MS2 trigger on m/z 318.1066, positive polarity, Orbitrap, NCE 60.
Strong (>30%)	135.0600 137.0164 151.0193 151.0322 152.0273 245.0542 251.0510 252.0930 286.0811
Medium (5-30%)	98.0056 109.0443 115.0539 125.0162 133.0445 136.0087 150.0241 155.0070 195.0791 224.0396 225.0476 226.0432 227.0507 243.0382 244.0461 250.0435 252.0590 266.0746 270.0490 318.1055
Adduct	[M+H]+
Neutral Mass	317.0998
Neutral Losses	CH4O (methanol) to 286.0811
Formula	C16H16FN3OS
Smiles	COC(C)(CNc1nc2cnccc2s1)c1ccccc1F
Name	N-[2-(2-fluorophenyl)-2-methoxypropyl]-[1,3]thiazolo[4,5-c]pyridin-2-amine
